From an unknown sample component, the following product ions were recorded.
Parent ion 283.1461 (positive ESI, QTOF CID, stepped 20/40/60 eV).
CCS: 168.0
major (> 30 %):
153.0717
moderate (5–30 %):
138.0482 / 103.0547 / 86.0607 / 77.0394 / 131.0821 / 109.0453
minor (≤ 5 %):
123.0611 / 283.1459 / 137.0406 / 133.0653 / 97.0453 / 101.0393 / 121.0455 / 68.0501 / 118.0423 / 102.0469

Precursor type [M+H]+; M(neutral) = 283.1461 - 1.0073 = 282.1388 Da.
Candidate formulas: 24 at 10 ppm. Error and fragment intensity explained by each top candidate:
C14H19FN2O3 +3.0 ppm, 100%
C14H22N2O2S -4.9 ppm, 30%
C8H20FN6O2P +6.7 ppm, 76%
C17H18N2O2 +7.1 ppm, 30%
C7H16F2N8O2 +8.5 ppm, 89%
In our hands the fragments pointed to C14H19FN2O3: +3.0 ppm, RDBE 6.
Top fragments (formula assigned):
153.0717 C9H10FO+, loss of C5H10N2O2
138.0482 C8H7FO+, loss of C6H13N2O2
131.0821 C5H11N2O2+, loss of C9H9FO
123.0611 C8H8F+, loss of C6H12N2O3
109.0453 C7H6F+, loss of C7H14N2O3; fluorobenzyl
103.0547 C8H7+, loss of C6H13FN2O3
86.0607 C4H8NO+, loss of C10H12FNO2
Conclusion: N-[1-(5-fluoro-2-methoxyphenyl)ethyl]-4-hydroxypyrrolidine-2-carboxamide, C14H19FN2O3, COc1ccc(F)cc1C(C)NC(=O)C1CC(O)CN1.
